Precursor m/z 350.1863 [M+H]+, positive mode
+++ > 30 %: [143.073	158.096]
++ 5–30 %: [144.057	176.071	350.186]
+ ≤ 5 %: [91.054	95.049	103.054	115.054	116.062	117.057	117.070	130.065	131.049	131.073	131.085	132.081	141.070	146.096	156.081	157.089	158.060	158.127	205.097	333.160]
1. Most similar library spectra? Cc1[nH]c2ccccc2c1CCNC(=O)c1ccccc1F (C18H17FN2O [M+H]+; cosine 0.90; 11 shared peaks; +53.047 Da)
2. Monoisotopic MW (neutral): 349.1790
3. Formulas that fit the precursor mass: C21H23N3O2 (0.0 ppm), C12H25FN7O2P (-0.3 ppm), C16H26F3N3S (-2.7 ppm), C10H26ClF2N7O2 (-4.1 ppm), C19H28NO3P (-4.7 ppm); 20 CHNOPSFCl formulas within 5 ppm
4. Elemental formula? C21H23N3O2
5. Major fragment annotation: 158.096 C11H12N+, 144.057 C10H8O+, 143.073 C10H9N+
6. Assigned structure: Cc1[nH]c2ccccc2c1CCNCc1ccc(C=CC(=O)NO)cc1
7. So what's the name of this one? Panobinostat
8. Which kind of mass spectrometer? Orbitrap ID-X
9. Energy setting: NCE 15/20/60 merged
